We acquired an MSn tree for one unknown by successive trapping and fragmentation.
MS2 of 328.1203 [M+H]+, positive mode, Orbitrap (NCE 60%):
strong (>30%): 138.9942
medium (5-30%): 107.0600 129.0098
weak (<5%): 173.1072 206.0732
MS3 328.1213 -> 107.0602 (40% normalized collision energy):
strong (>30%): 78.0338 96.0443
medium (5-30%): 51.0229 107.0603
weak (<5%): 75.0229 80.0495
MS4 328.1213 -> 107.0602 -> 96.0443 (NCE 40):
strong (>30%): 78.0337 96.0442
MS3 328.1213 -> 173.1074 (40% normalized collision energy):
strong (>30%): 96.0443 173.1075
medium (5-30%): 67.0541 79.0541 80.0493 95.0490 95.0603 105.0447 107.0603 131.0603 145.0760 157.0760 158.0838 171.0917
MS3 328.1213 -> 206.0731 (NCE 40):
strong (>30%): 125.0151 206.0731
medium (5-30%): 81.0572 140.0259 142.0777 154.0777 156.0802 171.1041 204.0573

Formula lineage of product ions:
C18H19ClN3O+ -(C12H12ClNO)-> C6H7N2+
C18H19ClN3O+ -(C7H6ClNO)-> C11H13N2+
C18H19ClN3O+ -(C6H6N2O)-> C12H13ClN+
1. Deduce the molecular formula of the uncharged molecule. C18H18ClN3O
2. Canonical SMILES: O=C(c1cccc(Cl)c1)N1CCC2CN(c3ccccn3)CC21
